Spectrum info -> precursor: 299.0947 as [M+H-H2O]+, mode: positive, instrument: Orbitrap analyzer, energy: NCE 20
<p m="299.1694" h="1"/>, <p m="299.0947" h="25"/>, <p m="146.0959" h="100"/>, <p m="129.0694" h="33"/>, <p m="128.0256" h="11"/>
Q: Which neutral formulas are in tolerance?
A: C14H20O6S (-0.2 ppm), C17H17ClN2O2 (+0.4 ppm), C9H21ClN4O4S (+2.5 ppm), C12H20ClF3N2S (-2.5 ppm), C15H16N4O2S (-4.5 ppm); 27 CHNOPSFCl formulas within 5 ppm
Q: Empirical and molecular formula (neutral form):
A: C17H17ClN2O2
Q: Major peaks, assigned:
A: 146.0959 C10H12N+; 129.0694 C10H9+; 128.0256 C6H7ClN+
Q: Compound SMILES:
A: O=C(NCC1(O)CCc2ccccc21)Nc1ccccc1Cl
